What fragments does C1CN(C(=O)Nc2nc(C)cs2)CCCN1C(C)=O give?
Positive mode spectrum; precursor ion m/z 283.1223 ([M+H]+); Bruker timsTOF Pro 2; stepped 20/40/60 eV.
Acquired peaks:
dominant [>30%]: 141.0118 [C5H5N2OS+]; 143.1183 [C7H15N2O+]
intermediate [5-30%]: 100.0762 [C5H10NO+]; 101.1075 [C5H13N2+]; 114.0016
minor [<5%]: 73.0115; 84.0812 [C5H10N+]; 143.0088
Collision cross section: 158.7
